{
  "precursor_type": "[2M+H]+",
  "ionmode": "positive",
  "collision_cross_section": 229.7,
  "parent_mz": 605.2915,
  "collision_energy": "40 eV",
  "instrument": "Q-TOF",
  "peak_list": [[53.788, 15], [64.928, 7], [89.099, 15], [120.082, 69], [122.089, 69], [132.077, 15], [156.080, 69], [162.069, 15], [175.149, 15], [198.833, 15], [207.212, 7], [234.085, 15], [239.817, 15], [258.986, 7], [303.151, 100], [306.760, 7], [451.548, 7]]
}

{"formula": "C20H18N2O", "fragments": "303.151 C20H19N2O+; 156.080 C11H10N+; 120.082 C8H10N+", "smiles": "c12ccccc1c(NCC(=O)N1CCc3ccccc31)ccc2", "name": "1-(2,3-dihydro-1H-indol-1-yl)-2-[(naphthalen-1-yl)amino]ethan-1-one"}
